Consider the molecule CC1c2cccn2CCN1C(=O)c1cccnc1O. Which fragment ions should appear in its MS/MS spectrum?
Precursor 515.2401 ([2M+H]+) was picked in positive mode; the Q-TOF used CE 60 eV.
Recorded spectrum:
120.0813  3% = C8H10N+
121.0400  26% = C6H5N2O+
122.0239  42% = C6H4NO2+
135.0920  11% = C8H11N2+
146.0953  3%
161.1071  4%
162.1153  11%
163.1241  9%
165.0662  100% = C8H9N2O2+
240.1131  19% = C14H14N3O+
